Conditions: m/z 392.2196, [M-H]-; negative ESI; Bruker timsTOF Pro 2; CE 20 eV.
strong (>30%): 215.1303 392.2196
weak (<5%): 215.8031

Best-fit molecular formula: C21H27N7O. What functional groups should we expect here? urea; pyridine; pyrazole. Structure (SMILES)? c1c2c(nn1C)CCCC2NC(=O)Nc1cc(C(C)(C)C)nn1-c1ccccn1.
